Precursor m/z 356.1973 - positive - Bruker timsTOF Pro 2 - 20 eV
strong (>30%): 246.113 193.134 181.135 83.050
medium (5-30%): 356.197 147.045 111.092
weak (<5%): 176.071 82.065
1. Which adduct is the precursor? [M+H]+
2. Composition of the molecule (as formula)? C20H25N3O3
3. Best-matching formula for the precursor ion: C20H26N3O3+
4. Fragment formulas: 246.113 C14H16NO3+; 193.134 C11H17N2O+; 181.135 C10H17N2O+; 147.045 C9H7O2+; 83.050 C5H7O+
5. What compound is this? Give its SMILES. Cc1nn(C)c(C)c1C1OCCC1CNC(=O)c1ccc2c(c1)COC2
